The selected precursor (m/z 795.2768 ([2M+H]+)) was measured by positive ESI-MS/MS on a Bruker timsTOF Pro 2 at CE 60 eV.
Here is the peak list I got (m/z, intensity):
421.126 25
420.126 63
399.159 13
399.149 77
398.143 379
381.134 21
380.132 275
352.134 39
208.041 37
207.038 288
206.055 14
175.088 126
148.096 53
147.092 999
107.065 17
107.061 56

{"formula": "C20H17F2N5O2", "fragments": "380.132 C20H16F2N5O+; 147.092 C9H11N2+; 107.061 C6H7N2+", "smiles": "O=C(NC1CCCN(c2cccnc2)C1=O)c1ccn(-c2c(F)cccc2F)n1"}
